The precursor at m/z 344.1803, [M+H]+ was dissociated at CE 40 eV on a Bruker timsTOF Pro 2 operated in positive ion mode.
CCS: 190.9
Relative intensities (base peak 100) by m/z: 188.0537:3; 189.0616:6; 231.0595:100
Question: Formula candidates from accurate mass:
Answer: C19H25N3OS (+3.5 ppm), C16H23F2N3O3 (+6.6 ppm), C13H30FN3O2S2 (-9.7 ppm); 43 CHNOPSFCl formulas within 10 ppm
Question: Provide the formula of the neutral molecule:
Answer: C19H25N3OS
Question: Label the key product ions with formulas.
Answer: 231.0595 C12H11N2OS+, 189.0616 C11H11NS+, 188.0537 C11H10NS+
Question: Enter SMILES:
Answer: Cc1nc(-c2ccccc2)sc1CNC(=O)N(C)C1CCCCC1
Question: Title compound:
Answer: 1-cyclohexyl-1-methyl-3-[(4-methyl-2-phenyl-1,3-thiazol-5-yl)methyl]urea
